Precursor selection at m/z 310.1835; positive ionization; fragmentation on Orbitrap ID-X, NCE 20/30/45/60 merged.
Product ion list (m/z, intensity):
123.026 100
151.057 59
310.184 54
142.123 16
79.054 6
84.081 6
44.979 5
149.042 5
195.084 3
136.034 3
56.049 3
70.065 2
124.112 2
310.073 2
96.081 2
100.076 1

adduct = [M+H]+
formula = C17H27NO2S
smiles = Cc1ccc(SCCOCCN2CC(C)OC(C)C2)cc1
